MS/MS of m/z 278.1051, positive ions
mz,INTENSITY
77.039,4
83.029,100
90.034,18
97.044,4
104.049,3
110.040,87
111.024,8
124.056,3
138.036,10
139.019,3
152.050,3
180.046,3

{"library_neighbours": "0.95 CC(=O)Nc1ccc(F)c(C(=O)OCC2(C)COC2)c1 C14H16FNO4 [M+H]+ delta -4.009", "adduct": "[M+H]+", "neutral_mass": "277.0975", "candidate_formulas": "C12H12FN5O2 (+1.2 ppm), C9H13F2N5O3 (-3.0 ppm), C7H12F5N5O (+5.9 ppm), C8H18ClF2N3O3 (-9.6 ppm); 26 CHNOPSFCl formulas within 10 ppm", "formula": "C12H12FN5O2", "precursor_ion": "C12H13FN5O2+", "diagnostic_ions": "77.039 = phenyl", "smiles": "CC(=O)Nc1ccc(F)c(C(=O)Nc2ncnn2C)c1", "instrument": "Bruker timsTOF Pro 2", "collision_energy": "60 eV", "ccs": "160.7"}
